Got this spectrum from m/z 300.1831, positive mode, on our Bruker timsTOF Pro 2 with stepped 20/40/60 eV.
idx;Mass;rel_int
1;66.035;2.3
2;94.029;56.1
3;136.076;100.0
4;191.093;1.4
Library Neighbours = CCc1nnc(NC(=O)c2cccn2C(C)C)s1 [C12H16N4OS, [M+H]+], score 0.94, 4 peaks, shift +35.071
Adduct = [M+H]+
Neutral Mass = 299.1746
Formula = C16H21N5O
Fragments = 136.076 C8H10NO+; 94.029 C5H4NO+
Smiles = CC(C)n1cccc1C(=O)N1CCN(c2ncccn2)CC1
